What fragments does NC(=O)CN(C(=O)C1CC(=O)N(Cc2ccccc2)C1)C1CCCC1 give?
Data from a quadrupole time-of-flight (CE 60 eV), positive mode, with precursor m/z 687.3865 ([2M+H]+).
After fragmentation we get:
91.054 1000 = C7H7+; 98.097 176 = C6H12N+; 120.081 47 = C8H10N+; 143.118 42 = C7H15N2O+; 153.067 69 = C7H9N2O2+; 203.082 62 = C11H11N2O2+; 203.155 51; 231.114 603 = C13H15N2O2+; 259.109 349 = C14H15N2O3+; 299.176 873 = C18H23N2O2+
CCS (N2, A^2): 260.2
